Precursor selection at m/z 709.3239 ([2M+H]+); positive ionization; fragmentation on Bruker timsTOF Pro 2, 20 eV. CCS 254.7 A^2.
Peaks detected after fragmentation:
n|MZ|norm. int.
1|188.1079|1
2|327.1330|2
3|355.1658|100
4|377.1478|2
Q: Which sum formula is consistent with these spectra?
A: C20H22N2O4
Q: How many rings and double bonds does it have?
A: 11
Q: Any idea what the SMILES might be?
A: CCOc1ncccc1C(=O)OCc1ccc(C(=O)N2CCCC2)cc1
